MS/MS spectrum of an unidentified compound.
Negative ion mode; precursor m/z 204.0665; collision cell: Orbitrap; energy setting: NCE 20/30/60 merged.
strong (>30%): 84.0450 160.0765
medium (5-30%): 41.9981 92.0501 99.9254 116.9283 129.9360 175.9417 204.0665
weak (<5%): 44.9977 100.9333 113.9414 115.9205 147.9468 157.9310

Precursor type [M-H]-; M(neutral) = 204.0665 + 1.0073 = 205.0738 Da.
5 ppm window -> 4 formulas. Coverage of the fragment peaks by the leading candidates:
C11H11NO3 -0.6 ppm, 77%
C6H12ClN5O +3.6 ppm, 28%
C5H12N5O2P +4.5 ppm, 73%
Most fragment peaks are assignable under C11H11NO3, so it is kept (-0.6 ppm, RDBE 7).
Top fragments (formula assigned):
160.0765 C10H10NO-, loss of carbon dioxide (CO2)
92.0501 C6H6N-, loss of C5H4O3
84.0450 C4H6NO-, loss of C7H4O2
44.9977 CHO2-, loss of C10H9NO
41.9981 CNO-, loss of C10H10O2; cyanate
Substructures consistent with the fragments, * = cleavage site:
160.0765 *c1cccc(NC(=O)C2CC2)c1
92.0501 *Nc1cccc(*)c1
84.0450 *NC(=O)C1CC1
Identity: 3-[(cyclopropylcarbonyl)amino]benzoic acid, C11H11NO3, structure O=C(O)c1cccc(NC(=O)C2CC2)c1.
